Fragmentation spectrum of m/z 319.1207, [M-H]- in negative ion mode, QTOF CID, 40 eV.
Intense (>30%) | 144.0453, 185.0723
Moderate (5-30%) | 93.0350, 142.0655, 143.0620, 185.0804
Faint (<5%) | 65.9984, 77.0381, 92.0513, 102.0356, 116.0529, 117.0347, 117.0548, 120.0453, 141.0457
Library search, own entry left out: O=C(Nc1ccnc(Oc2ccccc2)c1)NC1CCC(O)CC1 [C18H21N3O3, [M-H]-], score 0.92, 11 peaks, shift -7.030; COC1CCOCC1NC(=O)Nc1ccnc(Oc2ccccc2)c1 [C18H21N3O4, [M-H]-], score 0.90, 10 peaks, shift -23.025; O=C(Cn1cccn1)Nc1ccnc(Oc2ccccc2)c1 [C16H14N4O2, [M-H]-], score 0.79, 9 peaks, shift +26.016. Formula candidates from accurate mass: C12H21ClF4N2O (+0.4 ppm), C18H16N4O2 (+2.0 ppm), C7H19ClF2N8O2 (-2.4 ppm); 50 CHNOPSFCl formulas within 10 ppm. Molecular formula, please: C18H16N4O2. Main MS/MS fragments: 185.0723 C11H9N2O-; 142.0655 C10H8N-; 93.0350 C6H5O-. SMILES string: O=C(NCc1ccncc1)Nc1ccnc(Oc2ccccc2)c1.
